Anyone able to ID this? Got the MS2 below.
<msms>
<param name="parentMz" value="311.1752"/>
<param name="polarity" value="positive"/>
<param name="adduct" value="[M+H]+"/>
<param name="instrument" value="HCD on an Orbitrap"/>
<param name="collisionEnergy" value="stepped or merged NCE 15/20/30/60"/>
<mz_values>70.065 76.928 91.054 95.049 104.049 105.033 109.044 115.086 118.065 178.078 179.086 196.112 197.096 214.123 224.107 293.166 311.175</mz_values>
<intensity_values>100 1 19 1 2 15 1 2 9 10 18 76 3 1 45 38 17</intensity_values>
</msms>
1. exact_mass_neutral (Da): 310.1681
2. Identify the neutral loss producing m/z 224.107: C4H9NO
3. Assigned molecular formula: C19H22N2O2
4. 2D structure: O=C(NC(c1ccccc1)C(O)c1ccccc1)C1CCCN1
